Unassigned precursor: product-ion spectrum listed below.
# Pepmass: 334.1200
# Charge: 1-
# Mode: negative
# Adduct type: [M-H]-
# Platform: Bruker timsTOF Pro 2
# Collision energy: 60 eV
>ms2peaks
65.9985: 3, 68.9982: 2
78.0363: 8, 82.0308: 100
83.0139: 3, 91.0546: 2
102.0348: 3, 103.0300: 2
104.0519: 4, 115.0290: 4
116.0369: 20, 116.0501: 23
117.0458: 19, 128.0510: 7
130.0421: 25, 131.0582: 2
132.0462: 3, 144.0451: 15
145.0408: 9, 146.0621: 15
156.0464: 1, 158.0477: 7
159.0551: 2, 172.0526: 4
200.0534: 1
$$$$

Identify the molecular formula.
C19H17N3O3
What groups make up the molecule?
amide, alcohol, benzene ring, pyridine
Report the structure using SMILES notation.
Cc1onc(-c2cccnc2)c1C(=O)NC1c2ccccc2CC1O
Known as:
N-[(1S,2R)-2-hydroxy-2,3-dihydro-1H-inden-1-yl]-5-methyl-3-(pyridin-3-yl)-1,2-oxazole-4-carboxamide
